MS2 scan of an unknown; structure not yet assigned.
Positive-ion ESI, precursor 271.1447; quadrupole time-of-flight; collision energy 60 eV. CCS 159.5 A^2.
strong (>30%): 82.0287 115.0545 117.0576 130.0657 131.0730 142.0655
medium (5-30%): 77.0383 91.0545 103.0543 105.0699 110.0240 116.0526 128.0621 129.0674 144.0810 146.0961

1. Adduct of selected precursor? [M+H]+
2. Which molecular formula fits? C16H18N2O2
3. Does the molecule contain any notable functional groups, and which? amide, benzene ring
4. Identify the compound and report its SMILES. Cc1cc(C(=O)N2CCC(C)c3cccc(C)c32)on1
5. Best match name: 4,8-dimethyl-1-(3-methyl-1,2-oxazole-5-carbonyl)-1,2,3,4-tetrahydroquinoline
